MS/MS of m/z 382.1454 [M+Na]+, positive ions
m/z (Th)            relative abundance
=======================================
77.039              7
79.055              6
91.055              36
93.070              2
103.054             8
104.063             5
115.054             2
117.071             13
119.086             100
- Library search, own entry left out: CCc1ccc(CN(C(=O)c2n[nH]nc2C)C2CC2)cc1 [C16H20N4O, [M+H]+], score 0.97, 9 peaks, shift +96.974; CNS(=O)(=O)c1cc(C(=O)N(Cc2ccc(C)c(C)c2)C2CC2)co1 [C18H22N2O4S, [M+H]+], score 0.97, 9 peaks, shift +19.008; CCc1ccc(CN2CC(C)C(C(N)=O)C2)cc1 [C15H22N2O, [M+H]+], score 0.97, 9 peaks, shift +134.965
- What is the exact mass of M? 359.1555
- Which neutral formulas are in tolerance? C20H25NO3S (+1.9 ppm), C10H26N5O7P (-2.2 ppm), C16H25NO8 (-5.1 ppm), C12H30ClN5OS2 (-5.2 ppm); 62 CHNOPSFCl formulas within 10 ppm
- Molecular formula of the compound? C20H25NO3S
- Assigned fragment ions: 119.086 C9H11+; 117.071 C9H9+; 91.055 C7H7+
- Substructure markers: 91.055 = benzyl/tropylium, 77.039 = phenyl
- Inferred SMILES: Cc1ccc(C)c(CS(=O)(=O)CC(=O)Nc2cccc(C(C)C)c2)c1
- MS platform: Bruker timsTOF Pro 2
- Energy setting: 60 eV
- Collision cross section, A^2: 193.3
